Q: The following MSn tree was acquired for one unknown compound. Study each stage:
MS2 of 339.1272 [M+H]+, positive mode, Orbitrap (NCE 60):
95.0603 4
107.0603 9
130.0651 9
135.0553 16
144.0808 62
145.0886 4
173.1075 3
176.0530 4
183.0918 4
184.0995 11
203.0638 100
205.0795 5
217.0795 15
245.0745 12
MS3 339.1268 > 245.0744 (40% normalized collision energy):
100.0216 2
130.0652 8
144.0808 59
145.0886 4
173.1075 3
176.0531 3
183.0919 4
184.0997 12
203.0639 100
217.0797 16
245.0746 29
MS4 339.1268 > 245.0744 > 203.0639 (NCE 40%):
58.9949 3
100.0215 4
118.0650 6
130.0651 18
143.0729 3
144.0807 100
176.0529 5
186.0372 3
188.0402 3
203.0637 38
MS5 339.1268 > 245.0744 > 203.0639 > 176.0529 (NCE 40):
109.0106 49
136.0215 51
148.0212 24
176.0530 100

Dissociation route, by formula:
C18H19N4OS+ -(C5H6N2)-> C13H13N2OS+ -(C2H2O)-> C11H11N2S+ -(CHN)-> C10H10NS+
{"formula": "C18H18N4OS", "name": "2-[(4,5-dimethyl-1-phenyl-1H-imidazol-2-yl)sulfanyl]-N-(2-pyridinyl)acetamide", "smiles": "Cc1nc(SCC(=O)Nc2ccccn2)n(-c2ccccc2)c1C"}
